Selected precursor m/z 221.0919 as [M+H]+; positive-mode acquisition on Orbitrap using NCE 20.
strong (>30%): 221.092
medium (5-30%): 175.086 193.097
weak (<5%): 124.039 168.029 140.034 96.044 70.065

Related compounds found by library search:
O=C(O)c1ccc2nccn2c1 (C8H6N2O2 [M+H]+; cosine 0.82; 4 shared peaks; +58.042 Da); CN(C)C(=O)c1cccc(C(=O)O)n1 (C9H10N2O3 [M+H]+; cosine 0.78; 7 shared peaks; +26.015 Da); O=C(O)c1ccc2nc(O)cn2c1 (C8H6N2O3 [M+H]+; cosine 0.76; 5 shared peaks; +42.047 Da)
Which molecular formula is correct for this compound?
C11H12N2O3
Neutral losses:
CO (carbon monoxide) to 193.097, CH2O2 (formic acid (or H2O + CO)) to 175.086
Annotated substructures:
carboxylic acid, amide, pyridine, pyrrolidine
Resolved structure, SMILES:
O=C(O)c1cccc(C(=O)N2CCCC2)n1
